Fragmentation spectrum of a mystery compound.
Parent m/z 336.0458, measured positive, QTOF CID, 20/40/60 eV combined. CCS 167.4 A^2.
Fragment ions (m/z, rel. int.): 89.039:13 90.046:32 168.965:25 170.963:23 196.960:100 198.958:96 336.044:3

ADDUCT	[M+H]+
FORMULA	C13H14BrN5O
SMILES	Cc1ccc(C(=O)NCc2nnnn2C2CC2)c(Br)c1
